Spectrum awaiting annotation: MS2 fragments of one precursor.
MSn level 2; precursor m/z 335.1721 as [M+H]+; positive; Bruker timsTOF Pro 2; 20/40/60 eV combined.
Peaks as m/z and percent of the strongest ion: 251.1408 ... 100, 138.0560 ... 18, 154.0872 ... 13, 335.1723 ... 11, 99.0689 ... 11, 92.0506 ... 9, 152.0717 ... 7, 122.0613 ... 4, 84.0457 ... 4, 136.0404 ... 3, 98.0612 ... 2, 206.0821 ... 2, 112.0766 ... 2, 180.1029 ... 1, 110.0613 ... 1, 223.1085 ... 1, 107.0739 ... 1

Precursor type [M+H]+; M(neutral) = 335.1721 - 1.0073 = 334.1648 Da.
Taking C16H22N4O4 from the 33 candidates at 10 ppm (+2.1 ppm error, RDBE 8).
Sub-formulas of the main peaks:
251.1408 C13H19N2O3+, loss of C3H4N2O
154.0872 C8H12NO2+, loss of C8H11N3O2
152.0717 C8H10NO2+, loss of C8H13N3O2
138.0560 C7H8NO2+, loss of C9H15N3O2
122.0613 C7H8NO+, loss of C9H15N3O3
92.0506 C6H6N+, loss of C10H17N3O4
84.0457 C4H6NO+, loss of C12H17N3O3
Bond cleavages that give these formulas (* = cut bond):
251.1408 *C1C(C)OCCN1Cc1nccc(OC)c1OC
154.0872 *Cc1nccc(OC)c1OC
152.0717 *Cc1nccc(OC)c1OC
138.0560 *c1nccc(OC)c1OC
Answer: (2R,3S)-4-[(3,4-dimethoxypyridin-2-yl)methyl]-2-methyl-3-(3-methyl-1,2,4-oxadiazol-5-yl)morpholine; C16H22N4O4; COc1ccnc(CN2CCOC(C)C2c2nc(C)no2)c1OC
